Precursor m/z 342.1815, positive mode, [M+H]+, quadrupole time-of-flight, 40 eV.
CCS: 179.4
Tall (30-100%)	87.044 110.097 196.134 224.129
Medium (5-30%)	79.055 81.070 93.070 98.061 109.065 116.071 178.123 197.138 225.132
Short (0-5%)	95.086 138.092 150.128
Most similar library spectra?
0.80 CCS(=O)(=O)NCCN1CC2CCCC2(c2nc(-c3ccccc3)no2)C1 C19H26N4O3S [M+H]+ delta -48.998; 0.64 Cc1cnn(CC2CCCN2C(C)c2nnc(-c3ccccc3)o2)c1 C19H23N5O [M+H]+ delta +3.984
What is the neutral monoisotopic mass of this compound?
341.1739
Candidate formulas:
C10H25FN7O3P (+0.5 ppm), C19H23N3O3 (+0.8 ppm), C13H29Cl2N5O (-2.0 ppm), C13H25F2N3O5 (-5.9 ppm); 42 CHNOPSFCl formulas within 10 ppm
Based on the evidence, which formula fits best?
C19H23N3O3
Predicted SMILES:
O=C(O)CCCN1CC2CCCC2(c2nc(-c3ccccc3)no2)C1
